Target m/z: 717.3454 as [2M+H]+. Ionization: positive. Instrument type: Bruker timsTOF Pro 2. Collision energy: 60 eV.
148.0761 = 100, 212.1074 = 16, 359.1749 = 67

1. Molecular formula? C23H22N2O2
2. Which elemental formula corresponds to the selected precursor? C46H45N4O4+
3. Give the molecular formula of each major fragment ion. 359.1749 C23H23N2O2+, 212.1074 C14H14NO+, 148.0761 C9H10NO+
4. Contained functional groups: amide; benzene ring; pyridine
5. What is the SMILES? c1cc(=O)[nH]c2c1C(NC(=O)c1cccc(-c3cccc(C)c3)c1)CCC2
6. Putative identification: 3'-methyl-N-(2-oxo-1,2,5,6,7,8-hexahydroquinolin-5-yl)-[1,1'-biphenyl]-3-carboxamide
